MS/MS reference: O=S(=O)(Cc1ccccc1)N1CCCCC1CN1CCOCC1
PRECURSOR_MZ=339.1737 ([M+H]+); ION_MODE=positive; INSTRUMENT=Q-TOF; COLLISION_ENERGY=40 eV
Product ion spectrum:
moz = { 84.0806,91.0546,96.0812,98.0968,100.0760,188.1436 };
abundance = { 52,999,20,69,161,72 };
Collision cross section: 172.5
